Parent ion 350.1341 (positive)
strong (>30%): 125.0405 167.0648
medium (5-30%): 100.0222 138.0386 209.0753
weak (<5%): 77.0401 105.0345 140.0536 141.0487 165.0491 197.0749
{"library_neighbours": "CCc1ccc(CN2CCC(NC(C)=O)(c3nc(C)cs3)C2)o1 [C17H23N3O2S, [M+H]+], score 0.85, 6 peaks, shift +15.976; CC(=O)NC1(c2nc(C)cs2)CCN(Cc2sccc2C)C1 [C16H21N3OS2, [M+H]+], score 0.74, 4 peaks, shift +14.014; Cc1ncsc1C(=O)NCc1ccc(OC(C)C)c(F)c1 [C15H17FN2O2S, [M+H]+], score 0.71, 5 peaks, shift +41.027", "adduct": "[M+H]+", "candidate_formulas": "C17H20FN3O2S (+2.3 ppm), C17H15N7O2 (-5.4 ppm), C13H24Cl2F3N3 (-8.9 ppm); 76 CHNOPSFCl formulas within 10 ppm", "formula": "C17H20FN3O2S", "fragments": "125.0405 C7H6FO+", "groups": "amide, phenol, tertiary amine, benzene ring, pyrrolidine, thiazole, aryl fluoride", "smiles": "c1cc(CN2CCC(NC(C)=O)(c3nc(C)cs3)C2)cc(F)c1O", "instrument": "Bruker timsTOF Pro 2", "collision_energy": "40 eV", "ccs": "182.0"}
